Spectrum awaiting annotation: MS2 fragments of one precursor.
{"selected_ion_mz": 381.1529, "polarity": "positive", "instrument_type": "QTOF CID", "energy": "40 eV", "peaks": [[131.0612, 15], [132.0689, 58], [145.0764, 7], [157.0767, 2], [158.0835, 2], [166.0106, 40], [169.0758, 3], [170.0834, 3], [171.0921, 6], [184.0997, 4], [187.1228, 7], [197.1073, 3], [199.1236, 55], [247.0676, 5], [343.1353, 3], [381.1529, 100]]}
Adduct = [M+H]+
Formula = C21H18F2N4O
Smiles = N#Cc1cc(F)c(C(=O)N2CCC(Cc3nc4ccccc4[nH]3)CC2)c(F)c1
Name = 4-{4-[(1H-1,3-benzodiazol-2-yl)methyl]piperidine-1-carbonyl}-3,5-difluorobenzonitrile
